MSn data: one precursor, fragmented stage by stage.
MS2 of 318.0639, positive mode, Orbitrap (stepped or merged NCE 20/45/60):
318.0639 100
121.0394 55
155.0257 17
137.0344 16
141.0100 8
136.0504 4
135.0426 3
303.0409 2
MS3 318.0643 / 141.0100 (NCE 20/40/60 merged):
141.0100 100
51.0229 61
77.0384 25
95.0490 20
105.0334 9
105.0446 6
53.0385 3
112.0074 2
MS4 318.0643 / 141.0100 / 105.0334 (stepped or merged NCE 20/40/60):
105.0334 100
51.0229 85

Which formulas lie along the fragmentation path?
C15H13ClN3O3+, minus C8H7N3O2 gives C7H6ClO+, minus ClH gives C7H5O+
1. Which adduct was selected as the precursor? [M+H]+
2. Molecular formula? C15H12ClN3O3
3. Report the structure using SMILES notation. COc1ccc(Cc2nc(-c3ccc(=O)[nH]c3)no2)cc1Cl
4. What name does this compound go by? 5-{5-[(3-CHLORO-4-METHOXYPHENYL)METHYL]-1,2,4-OXADIAZOL-3-YL}-1,2-DIHYDROPYRIDIN-2-ONE
